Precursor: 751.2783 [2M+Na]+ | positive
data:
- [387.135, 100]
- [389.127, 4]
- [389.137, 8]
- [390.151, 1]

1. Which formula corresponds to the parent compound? C18H24N2O4S
2. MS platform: Bruker timsTOF Pro 2
3. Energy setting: 20 eV
4. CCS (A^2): 265.4
